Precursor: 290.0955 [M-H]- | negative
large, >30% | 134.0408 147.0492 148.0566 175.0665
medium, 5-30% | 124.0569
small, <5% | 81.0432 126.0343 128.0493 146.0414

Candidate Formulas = C14H14FN3O3 (+2.9 ppm), C13H19ClFNO3 (-3.3 ppm), C17H13N3O2 (+6.9 ppm); 36 CHNOPSFCl formulas within 10 ppm
Formula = C14H14FN3O3
Fragments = 175.0665 C10H8FN2-
Smiles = Cc1cc(F)ccc1-n1ccc(C(=O)N(C)CC(=O)O)n1
Name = 2-{1-[1-(4-fluoro-2-methylphenyl)-1H-pyrazol-3-yl]-N-methylformamido}acetic acid
Instrument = Bruker timsTOF Pro 2
Collision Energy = 40 eV
Ccs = 171.9
